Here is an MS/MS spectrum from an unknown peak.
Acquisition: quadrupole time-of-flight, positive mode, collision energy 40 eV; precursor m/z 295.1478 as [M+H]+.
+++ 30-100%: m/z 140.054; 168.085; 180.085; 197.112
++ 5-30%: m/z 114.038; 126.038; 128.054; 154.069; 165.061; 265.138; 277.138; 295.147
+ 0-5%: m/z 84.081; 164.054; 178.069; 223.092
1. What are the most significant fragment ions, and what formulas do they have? 197.112 C10H17N2S+; 180.085 C10H14NS+; 168.085 C9H14NS+; 165.061 C9H11NS+; 140.054 C7H10NS+
2. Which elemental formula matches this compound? C15H22N2O2S
3. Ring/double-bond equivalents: 6
4. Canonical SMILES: C1COCC1C(=O)N1CCCC(c2nc(C)c(C)s2)C1
